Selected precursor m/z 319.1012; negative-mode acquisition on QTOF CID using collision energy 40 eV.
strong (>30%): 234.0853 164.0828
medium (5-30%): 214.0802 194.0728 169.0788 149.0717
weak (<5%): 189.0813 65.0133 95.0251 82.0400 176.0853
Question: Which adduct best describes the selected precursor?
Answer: [M-H]-
Question: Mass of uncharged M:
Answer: 320.1096
Question: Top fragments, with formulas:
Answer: 169.0788 C8H10FN2O-, 164.0828 C8H10N3O-, 149.0717 C8H9N2O-
Question: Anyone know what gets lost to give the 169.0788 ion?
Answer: C4H4F2N2O2
Question: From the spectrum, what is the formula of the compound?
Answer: C12H15F3N4O3
Question: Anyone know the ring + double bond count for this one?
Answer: 6
Question: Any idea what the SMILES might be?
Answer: OC(=O)c1cc(NC(=O)C2CCCN(CC(F)(F)F)C2)n[nH]1
Question: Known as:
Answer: 3-[1-(2,2,2-trifluoroethyl)piperidine-3-amido]-1H-pyrazole-5-carboxylic acid
